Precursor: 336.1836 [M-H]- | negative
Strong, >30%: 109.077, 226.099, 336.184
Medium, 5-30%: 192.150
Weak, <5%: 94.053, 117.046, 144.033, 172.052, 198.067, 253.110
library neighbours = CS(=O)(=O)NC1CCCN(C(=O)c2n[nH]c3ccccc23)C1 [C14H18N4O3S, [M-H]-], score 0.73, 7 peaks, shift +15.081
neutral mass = 337.1903
formula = C19H23N5O
groups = amide, pyridine, piperidine, imidazole
smiles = c12ncccc1c(C(=O)N1CCCC(n3ccnc3C(C)C)C1)c[nH]2
instrument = Bruker timsTOF Pro 2
collision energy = 40 eV
ccs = 183.8
